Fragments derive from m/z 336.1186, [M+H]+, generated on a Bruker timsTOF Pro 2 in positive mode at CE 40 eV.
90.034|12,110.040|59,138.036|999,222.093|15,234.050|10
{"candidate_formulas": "C10H24Cl2FN5S (-0.1 ppm), C16H18FN3O2S (+2.8 ppm), C14H22ClNO6 (-6.7 ppm); 69 CHNOPSFCl formulas within 10 ppm", "formula": "C16H18FN3O2S", "fragments": "138.036 C7H5FNO+, 110.040 C6H5FN+", "smiles": "Cc1csc(NC(=O)c2ccc(NC(=O)CC(C)C)c(F)c2)n1"}
